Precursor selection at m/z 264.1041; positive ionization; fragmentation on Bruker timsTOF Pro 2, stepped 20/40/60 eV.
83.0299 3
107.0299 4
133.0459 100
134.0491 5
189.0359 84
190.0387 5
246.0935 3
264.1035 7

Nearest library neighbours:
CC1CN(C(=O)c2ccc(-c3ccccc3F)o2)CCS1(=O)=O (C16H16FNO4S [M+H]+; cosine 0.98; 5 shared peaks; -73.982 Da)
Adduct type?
[M+H]+
Which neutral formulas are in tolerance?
C9H18ClN5S (-1.2 ppm), C14H14FNO3 (+4.0 ppm), C11H19Cl2N3 (+4.6 ppm), C12H16F3NS (+4.8 ppm); 20 CHNOPSFCl formulas within 10 ppm
Assigned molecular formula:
C14H14FNO3
Note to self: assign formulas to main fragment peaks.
246.0935 C14H13FNO2+, 189.0359 C11H6FO2+, 133.0459 C9H6F+
Give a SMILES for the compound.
CC(CO)NC(=O)c1ccc(-c2ccccc2F)o1
